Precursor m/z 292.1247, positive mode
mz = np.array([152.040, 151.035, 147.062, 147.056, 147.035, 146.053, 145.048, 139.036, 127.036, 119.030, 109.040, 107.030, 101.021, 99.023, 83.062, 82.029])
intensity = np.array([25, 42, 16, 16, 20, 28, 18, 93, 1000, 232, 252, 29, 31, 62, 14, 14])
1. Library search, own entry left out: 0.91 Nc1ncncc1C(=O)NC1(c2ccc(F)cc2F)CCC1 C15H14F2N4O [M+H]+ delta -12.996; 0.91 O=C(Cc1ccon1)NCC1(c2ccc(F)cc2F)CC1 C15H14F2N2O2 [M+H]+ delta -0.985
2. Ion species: [M+H]+
3. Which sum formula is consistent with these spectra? C15H15F2N3O
4. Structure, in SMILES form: Cn1cc(C(=O)NC2(c3ccc(F)cc3F)CCC2)cn1
5. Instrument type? Bruker timsTOF Pro 2
6. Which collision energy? 60 eV
7. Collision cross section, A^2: 163.8
